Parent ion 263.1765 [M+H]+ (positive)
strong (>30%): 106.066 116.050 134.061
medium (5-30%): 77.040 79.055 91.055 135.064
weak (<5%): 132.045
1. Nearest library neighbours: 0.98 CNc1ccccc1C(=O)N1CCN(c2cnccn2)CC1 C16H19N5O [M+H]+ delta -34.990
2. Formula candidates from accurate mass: C12H23FN2O3 (-0.2 ppm), C13H27O3P (-2.1 ppm), C15H22N2O2 (+4.2 ppm), C10H23ClN6 (+7.4 ppm); 8 CHNOPSFCl formulas within 10 ppm
3. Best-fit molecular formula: C15H22N2O2
4. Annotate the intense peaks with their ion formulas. 134.061 C8H8NO+; 116.050 C8H6N+; 106.066 C7H8N+; 91.055 C7H7+; 77.040 C6H5+
5. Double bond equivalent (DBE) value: 6
6. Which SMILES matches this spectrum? CNc1ccccc1C(=O)NC1CCOC(C)(C)C1
7. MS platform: Bruker timsTOF Pro 2
8. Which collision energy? 40 eV
